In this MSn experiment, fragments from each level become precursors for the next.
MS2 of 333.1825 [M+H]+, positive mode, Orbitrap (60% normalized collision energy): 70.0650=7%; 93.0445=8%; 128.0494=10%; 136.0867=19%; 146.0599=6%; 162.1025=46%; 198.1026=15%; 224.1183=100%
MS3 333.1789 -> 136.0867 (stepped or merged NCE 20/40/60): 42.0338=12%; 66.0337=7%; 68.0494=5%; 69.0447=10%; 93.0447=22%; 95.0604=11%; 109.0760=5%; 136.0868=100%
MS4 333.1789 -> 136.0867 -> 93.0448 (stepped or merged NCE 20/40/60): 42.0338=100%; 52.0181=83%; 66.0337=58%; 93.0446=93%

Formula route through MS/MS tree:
C19H21N6+ -(C12H11N3)-> C7H10N3+ -(C2H5N)-> C5H5N2+
1. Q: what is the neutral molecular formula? C19H20N6
2. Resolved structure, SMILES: Cc1nccc(N2CCN(c3cc(-c4ccccc4)ncn3)CC2)n1
